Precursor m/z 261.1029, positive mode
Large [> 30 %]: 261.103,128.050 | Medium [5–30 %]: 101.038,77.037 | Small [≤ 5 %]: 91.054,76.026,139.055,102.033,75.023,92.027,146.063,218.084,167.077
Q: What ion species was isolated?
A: [M+H-H2O]+
Q: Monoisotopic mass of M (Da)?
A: 278.1055
Q: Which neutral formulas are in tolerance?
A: C8H16FN6O2P (+2.0 ppm), C17H14N2O2 (+2.4 ppm), C7H15FN8OS (-4.2 ppm); 28 CHNOPSFCl formulas within 10 ppm
Q: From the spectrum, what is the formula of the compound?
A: C17H14N2O2
Q: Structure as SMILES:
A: COc1ccc(NC(=O)c2nccc3ccccc23)cc1
Q: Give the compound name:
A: N-(4-methoxyphenyl)isoquinoline-1-carboxamide
Q: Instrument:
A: Bruker timsTOF Pro 2
Q: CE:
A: stepped 20/40/60 eV
Q: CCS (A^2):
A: 159.8
